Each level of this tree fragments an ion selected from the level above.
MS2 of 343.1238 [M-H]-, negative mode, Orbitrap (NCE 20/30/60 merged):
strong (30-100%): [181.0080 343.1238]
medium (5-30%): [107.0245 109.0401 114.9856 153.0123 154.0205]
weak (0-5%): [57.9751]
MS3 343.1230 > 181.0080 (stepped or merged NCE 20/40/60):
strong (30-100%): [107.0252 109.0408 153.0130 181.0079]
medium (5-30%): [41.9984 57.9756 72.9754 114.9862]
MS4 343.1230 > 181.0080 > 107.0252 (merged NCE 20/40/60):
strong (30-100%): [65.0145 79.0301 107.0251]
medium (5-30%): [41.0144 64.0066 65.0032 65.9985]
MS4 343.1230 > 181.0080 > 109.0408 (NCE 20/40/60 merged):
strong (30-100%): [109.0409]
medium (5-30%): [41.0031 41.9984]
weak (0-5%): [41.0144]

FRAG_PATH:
C17H19N4O2S- -(C10H14N2)-> C7H5N2O2S- -(C2H2OS)-> C5H3N2O-
C17H19N4O2S- -(C10H14N2)-> C7H5N2O2S- -(C2OS)-> C5H5N2O-
Q: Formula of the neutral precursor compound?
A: C17H20N4O2S
Q: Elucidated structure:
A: c1ccc(N2CCN(C(=O)CSc3nc(=O)cc(C)[nH]3)CC2)cc1
